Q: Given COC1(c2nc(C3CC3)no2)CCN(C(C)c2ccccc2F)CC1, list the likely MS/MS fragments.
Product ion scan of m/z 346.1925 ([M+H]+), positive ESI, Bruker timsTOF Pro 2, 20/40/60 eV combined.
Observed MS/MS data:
strong (>30%): 103.0548 123.0611 192.1142 346.1932
medium (5-30%): 77.0391 224.1399
weak (<5%): 82.0655 110.0607 163.0873 190.0986 314.1679
